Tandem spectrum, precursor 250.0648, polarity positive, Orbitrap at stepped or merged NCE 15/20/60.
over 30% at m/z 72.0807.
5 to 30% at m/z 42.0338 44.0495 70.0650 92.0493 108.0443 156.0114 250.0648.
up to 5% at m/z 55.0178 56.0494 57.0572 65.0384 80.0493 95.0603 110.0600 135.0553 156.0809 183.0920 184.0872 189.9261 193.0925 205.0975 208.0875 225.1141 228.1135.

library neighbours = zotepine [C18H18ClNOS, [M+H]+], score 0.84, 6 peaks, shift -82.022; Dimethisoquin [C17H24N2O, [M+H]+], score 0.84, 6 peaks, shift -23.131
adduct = [M+H]+
neutral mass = 249.0572
formula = C11H11N3O2S
fragments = 156.0114 C6H6NO2S+; 95.0603 C5H7N2+; 92.0493 C6H6N+
class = Benzenoids > Benzene and substituted derivatives > Benzenesulfonamides
smiles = Nc1ccc(S(=O)(=O)Nc2ccccn2)cc1
name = sulfapyridine
